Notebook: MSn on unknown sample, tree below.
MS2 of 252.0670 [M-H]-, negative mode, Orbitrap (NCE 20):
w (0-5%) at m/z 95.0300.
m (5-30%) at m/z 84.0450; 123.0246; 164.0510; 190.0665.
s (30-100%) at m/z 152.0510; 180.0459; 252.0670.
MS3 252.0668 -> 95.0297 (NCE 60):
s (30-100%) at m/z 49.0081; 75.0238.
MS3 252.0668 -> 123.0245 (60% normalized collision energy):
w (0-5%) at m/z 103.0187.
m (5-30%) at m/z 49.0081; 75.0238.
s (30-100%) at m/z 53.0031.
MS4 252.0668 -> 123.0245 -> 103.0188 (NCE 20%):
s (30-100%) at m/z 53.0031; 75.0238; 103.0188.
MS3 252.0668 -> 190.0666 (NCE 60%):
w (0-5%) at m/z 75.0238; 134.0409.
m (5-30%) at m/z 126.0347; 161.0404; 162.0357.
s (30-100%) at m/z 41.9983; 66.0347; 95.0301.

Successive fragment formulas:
C12H11FNO4- -(C6H7NO4)-> C6H4F-
C12H11FNO4- -(CH2O3)-> C11H9FNO-
Q: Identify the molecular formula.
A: C12H12FNO4
Q: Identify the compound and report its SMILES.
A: O=C(O)C1CC(O)CN1C(=O)c1ccc(F)cc1
